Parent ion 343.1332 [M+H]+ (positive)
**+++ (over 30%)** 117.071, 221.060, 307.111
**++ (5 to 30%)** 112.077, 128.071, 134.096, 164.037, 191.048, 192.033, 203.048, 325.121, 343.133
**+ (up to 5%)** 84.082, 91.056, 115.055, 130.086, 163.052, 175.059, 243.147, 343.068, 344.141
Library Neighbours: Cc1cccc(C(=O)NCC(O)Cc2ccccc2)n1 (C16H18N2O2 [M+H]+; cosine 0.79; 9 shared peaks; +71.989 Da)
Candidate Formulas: C21H20F2S (+1.6 ppm), C15H22N2O5S (+2.9 ppm), C10H23ClN6O3S (+5.4 ppm); 73 CHNOPSFCl formulas within 10 ppm
Formula: C15H22N2O5S
Fragments: 325.121 C15H21N2O4S+; 307.111 C15H19N2O3S+; 192.033 C6H10NO4S+; 134.096 C9H12N+; 117.071 C9H9+
Smiles: O=C(O)C1CCCN(S(=O)(=O)NCC(O)Cc2ccccc2)C1
Instrument: Bruker timsTOF Pro 2
Collision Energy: 20 eV
Ccs: 172.7
